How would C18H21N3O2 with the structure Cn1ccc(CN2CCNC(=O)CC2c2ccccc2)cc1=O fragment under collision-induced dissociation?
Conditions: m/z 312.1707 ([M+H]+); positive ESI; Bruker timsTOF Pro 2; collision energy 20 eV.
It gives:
- 312.171 ... 1.000 (C18H22N3O2+)
- 295.144 ... 0.406 (C18H19N2O2+)
- 270.160 ... 0.129 (C16H20N3O+)
- 208.109 ... 0.183 (C10H14N3O2+)
- 207.114 ... 0.054 (C11H15N2O2+)
- 191.118 ... 0.056 (C11H15N2O+)
- 182.130 ... 0.222 (C9H16N3O+)
- 174.092 ... 0.996 (C11H12NO+)
- 165.103 ... 0.120 (C9H13N2O+)
- 164.118 ... 0.055 (C9H14N3+)
- 139.086 ... 0.030 (C7H11N2O+)
- 131.050 ... 0.262 (C9H7O+)
- 94.065 ... 0.023 (C6H8N+)
CCS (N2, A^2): 169.6
